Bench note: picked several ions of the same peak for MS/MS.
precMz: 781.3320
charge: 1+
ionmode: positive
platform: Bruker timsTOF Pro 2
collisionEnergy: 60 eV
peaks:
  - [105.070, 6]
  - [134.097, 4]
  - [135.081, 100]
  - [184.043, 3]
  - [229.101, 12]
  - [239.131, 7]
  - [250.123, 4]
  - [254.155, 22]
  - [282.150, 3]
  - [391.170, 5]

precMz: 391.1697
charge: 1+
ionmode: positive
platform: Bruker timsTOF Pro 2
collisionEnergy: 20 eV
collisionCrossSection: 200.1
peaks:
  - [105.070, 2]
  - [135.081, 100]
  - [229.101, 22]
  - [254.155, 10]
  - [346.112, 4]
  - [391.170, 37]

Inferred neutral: 390.1624 from 781.3320 as [2M+H]+, 390.1624 from 391.1697 as [M+H]+
1. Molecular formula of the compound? C20H26N2O4S
2. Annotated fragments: from the [M+H]+ precursor, 346.112 C18H20NO4S+, 254.155 C17H20NO+, 135.081 C9H11O+
3. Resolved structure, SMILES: COc1ccc(C)cc1CC(=O)Nc1cc(S(=O)(=O)N(C)C)cc(C)c1C
